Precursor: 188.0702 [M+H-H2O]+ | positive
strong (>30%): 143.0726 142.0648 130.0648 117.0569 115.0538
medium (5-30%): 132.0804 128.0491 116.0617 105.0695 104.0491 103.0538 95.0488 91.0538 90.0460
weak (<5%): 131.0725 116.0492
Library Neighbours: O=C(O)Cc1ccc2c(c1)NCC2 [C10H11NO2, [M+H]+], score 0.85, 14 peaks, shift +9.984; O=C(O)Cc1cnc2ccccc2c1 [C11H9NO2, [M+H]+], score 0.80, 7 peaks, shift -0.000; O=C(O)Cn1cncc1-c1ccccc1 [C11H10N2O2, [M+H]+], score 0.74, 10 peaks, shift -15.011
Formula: C11H11NO3
Groups: carboxylic acid; alcohol; benzene ring; indole
Smiles: C(=O)(O)Cn1cc(CO)c2ccccc21
Instrument: Orbitrap ID-X
Collision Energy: NCE 60%
